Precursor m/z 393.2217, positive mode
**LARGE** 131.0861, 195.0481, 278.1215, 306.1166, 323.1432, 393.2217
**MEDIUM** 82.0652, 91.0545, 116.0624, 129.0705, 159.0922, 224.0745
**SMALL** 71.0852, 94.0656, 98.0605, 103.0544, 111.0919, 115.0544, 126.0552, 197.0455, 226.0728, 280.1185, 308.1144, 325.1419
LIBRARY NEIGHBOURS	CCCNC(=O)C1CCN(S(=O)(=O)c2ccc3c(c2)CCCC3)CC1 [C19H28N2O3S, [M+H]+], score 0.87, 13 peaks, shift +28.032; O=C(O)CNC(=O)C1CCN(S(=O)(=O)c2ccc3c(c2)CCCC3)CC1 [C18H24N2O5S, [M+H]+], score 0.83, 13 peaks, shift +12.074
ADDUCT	[M+H]+
CANDIDATE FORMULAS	C18H30F6O2 (-1.5 ppm), C19H26F2N6O (+2.1 ppm), C21H32N2O3S (+2.7 ppm), C18H36N2O3S2 (-5.9 ppm), C21H35ClF2S (+7.2 ppm); 60 CHNOPSFCl formulas within 10 ppm
FORMULA	C21H32N2O3S
FRAGMENTS	323.1432 C16H23N2O3S+; 306.1166 C16H20NO3S+; 278.1215 C15H20NO2S+; 224.0745 C11H14NO2S+; 195.0481 C10H11O2S+; 131.0861 C10H11+; 91.0545 C7H7+; 82.0652 C5H8N+
DIAGNOSTIC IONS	91.0545 = benzyl/tropylium
RDBE	7
SMILES	CCC(C)(C)NC(=O)C1CCN(S(=O)(=O)c2ccc3c(c2)CCCC3)CC1
INSTRUMENT	Bruker timsTOF Pro 2
COLLISION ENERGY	stepped 20/40/60 eV
CCS	196.3
